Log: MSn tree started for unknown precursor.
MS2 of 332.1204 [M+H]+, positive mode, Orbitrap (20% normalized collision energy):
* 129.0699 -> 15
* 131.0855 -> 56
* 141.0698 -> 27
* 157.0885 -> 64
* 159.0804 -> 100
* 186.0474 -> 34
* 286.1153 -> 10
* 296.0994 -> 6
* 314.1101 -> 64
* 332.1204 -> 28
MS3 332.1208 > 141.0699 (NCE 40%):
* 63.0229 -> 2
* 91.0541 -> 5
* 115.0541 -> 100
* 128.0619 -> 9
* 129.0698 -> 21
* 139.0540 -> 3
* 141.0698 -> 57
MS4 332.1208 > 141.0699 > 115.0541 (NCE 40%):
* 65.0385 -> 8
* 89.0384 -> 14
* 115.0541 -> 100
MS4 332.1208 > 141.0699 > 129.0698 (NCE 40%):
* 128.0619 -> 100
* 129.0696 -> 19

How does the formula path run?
C17H16F2N3O2+ -(C6H7F2N3O2)-> C11H9+ -(C2H2)-> C9H7+
C17H16F2N3O2+ -(C6H7F2N3O2)-> C11H9+ -(C)-> C10H9+
FORMULA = C17H15F2N3O2
SMILES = O=C(c1cc(C(F)F)ncn1)N1CCC2(C1)OCc1ccccc12
